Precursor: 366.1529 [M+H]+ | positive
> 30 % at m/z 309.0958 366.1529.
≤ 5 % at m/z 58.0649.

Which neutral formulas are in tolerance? C13H25FN5O2PS (+1.5 ppm), C17H18F3N5O (-2.0 ppm), C10H23F3N5O4P (+4.5 ppm), C19H21F2NO4 (+4.8 ppm); 33 CHNOPSFCl formulas within 5 ppm
Proposed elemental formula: C17H18F3N5O
Main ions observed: 309.0958 C14H12F3N4O+
Deduced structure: CN1CCN(c2ncc(NC(=O)c3ccc(C(F)(F)F)cc3)cn2)CC1
MS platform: Orbitrap ID-X
CE: 20% (normalized)
